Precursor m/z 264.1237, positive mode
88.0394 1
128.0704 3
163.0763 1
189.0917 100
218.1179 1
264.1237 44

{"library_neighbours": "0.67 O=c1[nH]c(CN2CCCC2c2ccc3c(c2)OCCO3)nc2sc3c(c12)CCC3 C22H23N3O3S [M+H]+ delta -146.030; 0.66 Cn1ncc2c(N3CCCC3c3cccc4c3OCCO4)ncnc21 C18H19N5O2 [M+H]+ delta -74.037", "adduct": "[M+H]+", "formula": "C14H17NO4", "neutral_losses": "C2H5NO2 (glycine) to 189.0917", "groups": "carboxylic acid; tertiary amine; benzene ring; pyrrolidine", "smiles": "O=C(O)CN1CCCC1c1cccc2c1OCCO2", "instrument": "Bruker timsTOF Pro 2", "collision_energy": "20 eV", "ccs": "154.6"}
